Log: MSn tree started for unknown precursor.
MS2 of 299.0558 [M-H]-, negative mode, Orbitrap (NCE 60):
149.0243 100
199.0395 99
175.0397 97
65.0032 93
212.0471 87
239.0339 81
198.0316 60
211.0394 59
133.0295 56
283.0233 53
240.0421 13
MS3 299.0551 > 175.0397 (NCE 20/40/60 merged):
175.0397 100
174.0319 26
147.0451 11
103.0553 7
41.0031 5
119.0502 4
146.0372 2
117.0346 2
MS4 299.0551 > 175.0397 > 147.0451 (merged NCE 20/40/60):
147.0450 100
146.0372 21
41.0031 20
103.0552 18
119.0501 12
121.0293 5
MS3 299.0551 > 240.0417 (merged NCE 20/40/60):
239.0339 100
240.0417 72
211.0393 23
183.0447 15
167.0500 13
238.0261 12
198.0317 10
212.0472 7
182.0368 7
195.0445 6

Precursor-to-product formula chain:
C16H11O6- -(C6H4O3)-> C10H7O3- -(CO)-> C9H7O2-
C16H11O6- -(C2H3O2)-> C14H8O4-
formula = C16H12O6
class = Isoflavonoids / Isoflav-2-enes
smiles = COc1cc(O)cc2occ(-c3ccc(O)cc3O)c(=O)c12
name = Barpisoflavone A
